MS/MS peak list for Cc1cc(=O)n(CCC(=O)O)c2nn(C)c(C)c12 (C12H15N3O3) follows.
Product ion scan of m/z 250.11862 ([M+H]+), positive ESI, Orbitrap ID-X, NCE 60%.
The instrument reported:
• 55.01779 <7%> C3H3O+
• 56.04944 <4%>
• 160.08685 <8%> C9H10N3+
• 162.10263 <3%> C9H12N3+
• 163.07395 <2%> C8H9N3O+
• 178.09755 <100%> C9H12N3O+
